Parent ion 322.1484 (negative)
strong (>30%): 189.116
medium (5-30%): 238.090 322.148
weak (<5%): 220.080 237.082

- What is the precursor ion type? [M-H]-
- Give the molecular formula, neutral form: C17H25NO3S
- Assign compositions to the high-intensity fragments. 238.090 C12H16NO2S-, 189.116 C12H15NO-
- List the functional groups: amide; benzene ring
- Candidate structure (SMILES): CC(C)(C)C(=O)Nc1cccc(CS(=O)C2CCOCC2)c1
- Instrument: Bruker timsTOF Pro 2
- Which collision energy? 20 eV
- CCS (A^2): 178.2
